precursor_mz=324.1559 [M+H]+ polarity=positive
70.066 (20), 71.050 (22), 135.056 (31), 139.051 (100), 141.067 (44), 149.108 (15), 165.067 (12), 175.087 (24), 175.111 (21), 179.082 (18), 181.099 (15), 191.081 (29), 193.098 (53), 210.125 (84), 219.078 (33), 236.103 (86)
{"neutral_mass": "323.1481", "formula": "C15H21N3O5", "fragments": "236.103 C11H14N3O3+; 219.078 C11H11N2O3+; 210.125 C10H16N3O2+; 193.098 C10H13N2O2+; 191.081 C10H11N2O2+; 141.067 C6H9N2O2+; 139.051 C6H7N2O2+; 135.056 C7H7N2O+", "groups": "carboxylic acid, carbamate, piperidine, pyrazole", "smiles": "Cn1nc(C2CCCN(C(=O)OC3CCOC3)C2)cc1C(=O)O", "name": "1-methyl-3-{1-[(oxolan-3-yloxy)carbonyl]piperidin-3-yl}-1H-pyrazole-5-carboxylic acid", "instrument": "Bruker timsTOF Pro 2", "collision_energy": "40 eV", "ccs": "173.4"}
